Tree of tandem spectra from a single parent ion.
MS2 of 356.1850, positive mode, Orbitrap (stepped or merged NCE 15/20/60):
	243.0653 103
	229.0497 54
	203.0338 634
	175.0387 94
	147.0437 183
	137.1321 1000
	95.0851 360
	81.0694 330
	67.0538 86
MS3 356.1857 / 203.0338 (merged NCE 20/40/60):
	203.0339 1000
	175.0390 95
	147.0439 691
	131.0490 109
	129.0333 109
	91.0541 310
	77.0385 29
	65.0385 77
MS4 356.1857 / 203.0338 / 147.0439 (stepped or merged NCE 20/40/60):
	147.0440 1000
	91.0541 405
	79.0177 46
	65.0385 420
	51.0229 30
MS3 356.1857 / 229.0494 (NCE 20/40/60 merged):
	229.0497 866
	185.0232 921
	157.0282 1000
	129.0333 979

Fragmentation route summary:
C21H26NO4+, minus C10H19N gives C11H7O4+, minus C2O2 gives C9H7O2+
adduct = [M+NH4]+
formula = C21H22O4
name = 8-geranyloxypsoralen
smiles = o1c(=O)ccc2cc3ccoc3c(OCC=C(C)CCC=C(C)C)c12
main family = Apiaceae
